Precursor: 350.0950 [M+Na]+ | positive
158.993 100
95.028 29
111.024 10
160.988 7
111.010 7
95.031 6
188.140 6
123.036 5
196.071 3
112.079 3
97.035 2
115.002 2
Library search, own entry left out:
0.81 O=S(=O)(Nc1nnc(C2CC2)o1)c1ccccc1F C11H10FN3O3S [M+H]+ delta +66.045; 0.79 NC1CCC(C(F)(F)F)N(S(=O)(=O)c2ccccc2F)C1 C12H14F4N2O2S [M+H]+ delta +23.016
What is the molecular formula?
C14H18FN3O3S
Neutral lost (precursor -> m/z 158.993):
C8H14N3NaO
What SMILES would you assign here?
CCCc1nc(CN(CC)S(=O)(=O)c2ccccc2F)no1
Instrument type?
Bruker timsTOF Pro 2
Collision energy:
40 eV
CCS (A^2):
178.7
